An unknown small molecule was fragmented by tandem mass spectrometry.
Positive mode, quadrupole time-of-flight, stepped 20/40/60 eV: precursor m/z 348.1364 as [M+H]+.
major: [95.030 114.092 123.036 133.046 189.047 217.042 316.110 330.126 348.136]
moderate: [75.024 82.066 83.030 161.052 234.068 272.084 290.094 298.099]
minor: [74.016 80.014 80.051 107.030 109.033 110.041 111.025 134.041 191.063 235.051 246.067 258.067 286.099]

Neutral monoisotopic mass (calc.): 347.1281. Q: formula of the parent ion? C17H19FN3O4+. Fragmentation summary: 217.042 C11H6FN2O2+, 114.092 C6H12NO+, 95.030 C6H4F+. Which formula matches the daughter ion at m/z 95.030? C6H4F+. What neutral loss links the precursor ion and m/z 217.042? C6H13NO2. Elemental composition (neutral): C17H18FN3O4. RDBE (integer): 10. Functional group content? amide, alcohol, methoxy, benzene ring, pyrrolidine, aryl fluoride. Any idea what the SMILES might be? c1cc(=O)n(-c2ccccc2F)nc1C(=O)N1CC(OC)CC1CO.
